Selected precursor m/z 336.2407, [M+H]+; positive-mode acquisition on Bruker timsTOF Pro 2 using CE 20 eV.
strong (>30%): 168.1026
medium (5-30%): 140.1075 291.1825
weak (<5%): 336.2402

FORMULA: C17H29N5O2
FRAGMENTS: 291.1825 C15H23N4O2+, 168.1026 C9H14NO2+, 140.1075 C8H14NO+
SMILES: CN(C)C(CNC(=O)CN1CCCCCCC1=O)c1cnn(C)c1
NAME: N-[2-(dimethylamino)-2-(1-methyl-1H-pyrazol-4-yl)ethyl]-2-(2-oxoazocan-1-yl)acetamide
